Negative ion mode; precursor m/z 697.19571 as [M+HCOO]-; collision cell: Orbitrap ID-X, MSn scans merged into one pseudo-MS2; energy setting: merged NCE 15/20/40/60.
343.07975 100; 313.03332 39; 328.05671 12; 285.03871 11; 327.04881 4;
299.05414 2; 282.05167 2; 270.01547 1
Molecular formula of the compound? C30H36O16
Give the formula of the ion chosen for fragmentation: C31H37O18-
Fragment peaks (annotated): 343.07975 C18H15O7-, 328.05671 C17H12O7-, 327.04881 C17H11O7-, 313.03332 C16H9O7-, 285.03871 C15H9O6-
Compound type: Flavonoids / Flavonoid glycosides
Deduced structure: COc1cc(-c2cc(=O)c3c(O)cc(OC4OC(COC5OC(C)C(O)C(O)C5O)C(O)C(O)C4O)cc3o2)cc(OC)c1OC
